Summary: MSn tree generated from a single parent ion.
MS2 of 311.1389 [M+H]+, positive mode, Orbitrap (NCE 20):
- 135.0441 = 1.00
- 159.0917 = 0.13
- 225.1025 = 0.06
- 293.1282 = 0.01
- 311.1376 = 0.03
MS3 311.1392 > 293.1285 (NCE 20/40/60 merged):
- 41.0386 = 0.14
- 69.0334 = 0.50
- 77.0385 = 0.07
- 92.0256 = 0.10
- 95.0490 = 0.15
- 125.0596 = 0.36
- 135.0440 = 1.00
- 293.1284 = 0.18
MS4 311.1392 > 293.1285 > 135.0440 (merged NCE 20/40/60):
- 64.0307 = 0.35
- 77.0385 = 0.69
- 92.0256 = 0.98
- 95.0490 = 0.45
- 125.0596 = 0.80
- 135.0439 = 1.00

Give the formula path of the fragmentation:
C18H19N2O3+ -(H2O)-> C18H17N2O2+ -(C10H10N2)-> C8H7O2+
Question: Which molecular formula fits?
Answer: C18H18N2O3
Question: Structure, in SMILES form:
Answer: COc1cccc(C(=O)N2CC(C)C(=O)Nc3ccccc32)c1
